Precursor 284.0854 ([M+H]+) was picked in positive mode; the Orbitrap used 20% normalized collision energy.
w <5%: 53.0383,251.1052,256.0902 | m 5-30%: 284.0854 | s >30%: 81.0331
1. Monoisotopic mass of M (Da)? 283.0779
2. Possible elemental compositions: C15H13N3OS (+0.7 ppm), C7H14F5N3OS (+1.2 ppm), C11H16ClF2NO3 (-2.0 ppm), C10H8F3N7 (-4.3 ppm), C12H11F2N3O3 (+4.5 ppm); 13 CHNOPSFCl formulas within 5 ppm
3. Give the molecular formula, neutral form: C15H13N3OS
4. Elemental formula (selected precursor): C15H14N3OS+
5. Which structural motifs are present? thioether; pyridine; furan; pyrimidine
6. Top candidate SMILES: Cc1cc(SCc2ccco2)nc(-c2ccccn2)n1
